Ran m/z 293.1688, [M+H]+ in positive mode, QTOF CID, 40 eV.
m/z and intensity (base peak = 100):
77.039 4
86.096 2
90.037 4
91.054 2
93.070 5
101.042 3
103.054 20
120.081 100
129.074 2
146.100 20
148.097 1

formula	C16H24N2OS
smiles	CC(C)C1CN(C(=O)C(N)Cc2ccccc2)CCS1
